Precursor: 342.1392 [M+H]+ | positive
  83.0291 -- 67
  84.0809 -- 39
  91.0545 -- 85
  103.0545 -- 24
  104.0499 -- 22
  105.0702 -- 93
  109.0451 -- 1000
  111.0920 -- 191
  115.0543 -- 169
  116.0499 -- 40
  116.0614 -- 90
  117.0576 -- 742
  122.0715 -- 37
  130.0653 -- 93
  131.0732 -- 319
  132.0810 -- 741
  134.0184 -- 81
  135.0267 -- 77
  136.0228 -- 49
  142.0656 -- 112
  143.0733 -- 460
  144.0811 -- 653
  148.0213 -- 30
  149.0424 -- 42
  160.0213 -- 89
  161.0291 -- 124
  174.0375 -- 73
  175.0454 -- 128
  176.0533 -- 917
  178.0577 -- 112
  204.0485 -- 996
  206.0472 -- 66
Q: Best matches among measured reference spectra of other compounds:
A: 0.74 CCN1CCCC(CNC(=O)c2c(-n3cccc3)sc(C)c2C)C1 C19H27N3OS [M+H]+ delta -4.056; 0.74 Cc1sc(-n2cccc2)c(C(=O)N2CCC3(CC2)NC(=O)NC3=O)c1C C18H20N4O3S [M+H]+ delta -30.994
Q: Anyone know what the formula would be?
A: C17H19N5OS
Q: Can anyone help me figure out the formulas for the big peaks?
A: 204.0485 C11H10NOS+, 178.0577 C9H10N2S+, 176.0533 C10H10NS+, 175.0454 C10H9NS+, 174.0375 C10H8NS+, 161.0291 C9H7NS+, 160.0213 C9H6NS+, 122.0715 C6H8N3+
Q: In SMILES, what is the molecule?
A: Cc1cc(C)c2c(C)c(C(=O)NCCNc3cnccn3)sc2n1
Q: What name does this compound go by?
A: 3,4,6-trimethyl-N-{2-[(pyrazin-2-yl)amino]ethyl}thieno[2,3-b]pyridine-2-carboxamide
Q: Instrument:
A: Bruker timsTOF Pro 2
Q: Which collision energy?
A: 60 eV
Q: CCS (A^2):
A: 185.8
